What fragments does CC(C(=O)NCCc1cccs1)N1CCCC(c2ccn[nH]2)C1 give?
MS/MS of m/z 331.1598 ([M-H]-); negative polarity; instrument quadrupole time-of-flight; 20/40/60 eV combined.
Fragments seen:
87.056; 4 = C3H7N2O-
96.004; 4 = C5H4S-
97.012; 6 = C5H5S-
106.054; 3 = C6H6N2-
121.077; 17 = C7H9N2-
133.077; 3 = C8H9N2-
150.104; 3 = C8H12N3-
176.119; 13 = C10H14N3-
204.114; 3 = C11H14N3O-
221.141; 100 = C11H17N4O-
331.160; 77 = C17H23N4OS-
Ion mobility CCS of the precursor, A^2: 187.4
